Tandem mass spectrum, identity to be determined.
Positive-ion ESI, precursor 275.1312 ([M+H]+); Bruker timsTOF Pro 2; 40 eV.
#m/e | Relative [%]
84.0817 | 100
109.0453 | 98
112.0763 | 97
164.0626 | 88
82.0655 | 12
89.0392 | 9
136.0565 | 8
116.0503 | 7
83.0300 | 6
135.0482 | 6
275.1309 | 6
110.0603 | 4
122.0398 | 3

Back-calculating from [M+H]+, 275.1312 - 1.0073 yields a neutral mass of 274.1239 Da.
21 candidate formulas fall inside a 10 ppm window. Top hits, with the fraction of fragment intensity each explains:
C11H16F2N4O2 -0.8 ppm, 78%
C12H20FN2O2P -2.6 ppm, 98%
C14H15FN4O +3.4 ppm, 100%
Tie-break: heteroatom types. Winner C14H15FN4O (+3.4 ppm, RDBE 9); runner-up C12H20FN2O2P needs more element kinds.
Fragments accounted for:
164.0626 C8H7FN3+, loss of C6H9NO
112.0763 C6H10NO+, loss of C8H6FN3
110.0603 C6H8NO+, loss of C8H8FN3
109.0453 C7H6F+, loss of C7H10N4O; fluorobenzyl
84.0817 C5H10N+, loss of C9H6FN3O; tetrahydropyridinium (piperidine type)
82.0655 C5H8N+, loss of C9H8FN3O
Give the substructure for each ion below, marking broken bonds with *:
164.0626 *n1cc(-c2ccccc2F)nn1
112.0763 *C1CCCN(C)C1=O
110.0603 *C1CCCN(C)C1=O
The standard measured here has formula C14H15FN4O and structure C1CCC(n2cc(-c3ccccc3F)nn2)C(=O)N1C.
